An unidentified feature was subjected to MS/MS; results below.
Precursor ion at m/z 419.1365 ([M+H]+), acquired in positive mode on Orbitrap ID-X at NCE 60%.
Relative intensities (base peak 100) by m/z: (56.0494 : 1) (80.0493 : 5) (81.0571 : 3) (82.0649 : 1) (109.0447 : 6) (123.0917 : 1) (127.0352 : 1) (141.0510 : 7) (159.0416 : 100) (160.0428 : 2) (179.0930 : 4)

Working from [M+H]+: M = 419.1365 - 1.0073 = 418.1292 Da.
5 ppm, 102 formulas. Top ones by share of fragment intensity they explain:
C15H15F5N8O +0.8 ppm, 100%
C19H19FN4O6 +0.9 ppm, 100%
C17H21F3N4O3S +1.4 ppm, 100%
Coverage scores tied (C17H21F3N4O3S, C15H15F5N8O); formula set to C17H21F3N4O3S (+1.4 ppm, RDBE 8).
Consistent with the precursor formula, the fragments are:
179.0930 C8H11N4O+, loss of C9H11F3O2S
159.0416 C8H6F3+, loss of C9H16N4O3S
141.0510 C8H7F2+, loss of C9H15FN4O3S
109.0447 C7H6F+, loss of C10H16F2N4O3S
80.0493 C5H6N+, loss of C12H16F3N3O3S
Compound: Cn1c(C2CCN(S(C)(=O)=O)CC2)nn(Cc2cccc(C(F)(F)F)c2)c1=O; Formula: C17H21F3N4O3S
